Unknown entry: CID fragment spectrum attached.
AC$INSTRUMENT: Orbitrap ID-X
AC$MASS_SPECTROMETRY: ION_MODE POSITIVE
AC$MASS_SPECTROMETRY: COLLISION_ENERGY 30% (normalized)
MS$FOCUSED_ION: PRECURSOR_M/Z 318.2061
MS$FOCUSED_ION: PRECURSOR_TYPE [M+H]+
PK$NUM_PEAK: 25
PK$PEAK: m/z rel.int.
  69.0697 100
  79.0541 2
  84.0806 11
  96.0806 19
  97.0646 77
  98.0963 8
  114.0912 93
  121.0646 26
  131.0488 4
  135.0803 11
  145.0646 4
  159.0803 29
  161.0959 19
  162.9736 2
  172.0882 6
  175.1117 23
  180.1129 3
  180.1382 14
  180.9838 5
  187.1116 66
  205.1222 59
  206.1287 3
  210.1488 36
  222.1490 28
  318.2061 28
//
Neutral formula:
C19H27NO3
Best-matching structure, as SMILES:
COc1ccccc1C1(CNC(=O)C2CCCC2)CCOCC1
